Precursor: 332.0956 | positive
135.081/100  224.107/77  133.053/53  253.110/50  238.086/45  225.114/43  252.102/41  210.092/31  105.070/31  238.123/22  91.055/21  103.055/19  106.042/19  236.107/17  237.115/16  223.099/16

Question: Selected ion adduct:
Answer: [M+H-NH3]+
Question: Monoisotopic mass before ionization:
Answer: 348.1144
Question: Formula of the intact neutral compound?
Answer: C17H20N2O4S
Question: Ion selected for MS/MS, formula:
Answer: C17H18NO4S+
Question: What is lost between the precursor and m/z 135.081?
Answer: C8H7NO3S
Question: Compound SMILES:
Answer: COc1c(C)cc(C)cc1S(=O)(=O)Nc1cccc(C)c1C(N)=O
Question: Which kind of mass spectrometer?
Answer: Bruker timsTOF Pro 2
Question: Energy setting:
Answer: 40 eV
Question: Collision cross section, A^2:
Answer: 172.4
